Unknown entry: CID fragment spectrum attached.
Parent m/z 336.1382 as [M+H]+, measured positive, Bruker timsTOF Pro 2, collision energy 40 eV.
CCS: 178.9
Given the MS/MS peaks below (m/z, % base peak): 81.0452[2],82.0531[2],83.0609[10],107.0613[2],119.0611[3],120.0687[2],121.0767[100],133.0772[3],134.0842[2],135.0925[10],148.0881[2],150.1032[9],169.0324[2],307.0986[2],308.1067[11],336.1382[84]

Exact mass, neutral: 335.1304
Formula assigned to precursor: C16H22N3O3S+
For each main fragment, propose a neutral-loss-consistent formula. 308.1067 C14H18N3O3S+; 150.1032 C8H12N3+; 135.0925 C8H11N2+; 121.0767 C7H9N2+; 83.0609 C4H7N2+
Deduce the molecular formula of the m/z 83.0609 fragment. C4H7N2+
Neutral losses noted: C2H4 (ethylene) to 308.1067
Based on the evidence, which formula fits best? C16H21N3O3S
What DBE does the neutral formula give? 8
Functional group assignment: sulfonamide; benzene ring; imidazole
In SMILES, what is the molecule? CCOc1cccc(S(=O)(=O)NCC2CCn3ccnc3C2)c1
